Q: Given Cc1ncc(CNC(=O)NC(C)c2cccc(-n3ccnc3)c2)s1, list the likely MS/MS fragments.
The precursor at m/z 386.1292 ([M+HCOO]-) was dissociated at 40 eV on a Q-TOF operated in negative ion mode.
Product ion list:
86.007(19) C3H4NS-
93.046(8)
98.006(51) C4H4NS-
111.986(65)
127.033(97) C5H7N2S-
143.061(100) C9H7N2-
169.034(3)
169.042(2)
169.077(2) C11H9N2-
197.060(59)
212.085(57)
241.107(6)
241.112(10)
341.115(3)
Ion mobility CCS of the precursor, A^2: 192.2
